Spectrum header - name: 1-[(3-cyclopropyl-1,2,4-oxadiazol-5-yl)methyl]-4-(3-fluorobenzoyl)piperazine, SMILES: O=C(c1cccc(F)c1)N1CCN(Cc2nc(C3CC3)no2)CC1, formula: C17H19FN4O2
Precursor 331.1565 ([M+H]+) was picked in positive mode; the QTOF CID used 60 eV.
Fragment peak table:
74.0159 (3) 75.0233 (5) [C6H3+] 95.0299 (74) [C6H4F+] 123.0246 (100) [C7H4FO+] 166.0674 (3) [C9H9FNO+] 192.0833 (4) [C11H11FNO+]
Collision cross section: 185.2
